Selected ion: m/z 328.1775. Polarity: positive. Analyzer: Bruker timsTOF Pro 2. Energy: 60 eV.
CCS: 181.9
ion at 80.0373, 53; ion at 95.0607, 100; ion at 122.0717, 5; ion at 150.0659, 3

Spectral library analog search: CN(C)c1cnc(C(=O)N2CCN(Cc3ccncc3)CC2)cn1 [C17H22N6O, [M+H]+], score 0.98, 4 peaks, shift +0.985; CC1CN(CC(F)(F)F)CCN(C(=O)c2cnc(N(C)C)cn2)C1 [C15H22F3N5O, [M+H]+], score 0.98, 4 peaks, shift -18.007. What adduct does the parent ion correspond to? [M+H]+. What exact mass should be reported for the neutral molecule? 327.1695. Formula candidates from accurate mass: C17H21N5O2 (+2.1 ppm), C16H26ClN3O2 (-3.5 ppm), C11H23F2N5O4 (-4.9 ppm); 30 CHNOPSFCl formulas within 10 ppm. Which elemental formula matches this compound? C17H21N5O2. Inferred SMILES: Oc1cccc(N2CCN(C(=O)c3cnc(N(C)C)cn3)CC2)c1.
